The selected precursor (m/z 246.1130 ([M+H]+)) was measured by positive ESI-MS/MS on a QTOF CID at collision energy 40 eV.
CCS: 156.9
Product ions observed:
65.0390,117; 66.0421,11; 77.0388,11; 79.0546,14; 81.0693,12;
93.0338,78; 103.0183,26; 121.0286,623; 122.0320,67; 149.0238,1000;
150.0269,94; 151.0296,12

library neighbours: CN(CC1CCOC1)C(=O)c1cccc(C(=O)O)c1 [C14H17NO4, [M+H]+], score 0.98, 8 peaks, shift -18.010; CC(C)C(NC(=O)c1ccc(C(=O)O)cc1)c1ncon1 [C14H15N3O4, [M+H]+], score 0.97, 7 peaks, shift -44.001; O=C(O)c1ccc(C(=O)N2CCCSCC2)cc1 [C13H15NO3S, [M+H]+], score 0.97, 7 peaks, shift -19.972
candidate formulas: C14H15NO3 (+2.2 ppm), C8H17F2NO5 (-7.2 ppm), C12H12FN5 (-8.0 ppm); 12 CHNOPSFCl formulas within 10 ppm
formula: C14H15NO3
fragments: 149.0238 C8H5O3+, 121.0286 C7H5O2+, 93.0338 C6H5O+, 65.0390 C5H5+
groups: carboxylic acid; amide; benzene ring
smiles: C=C1CCN(C(=O)c2ccc(C(=O)O)cc2)CC1
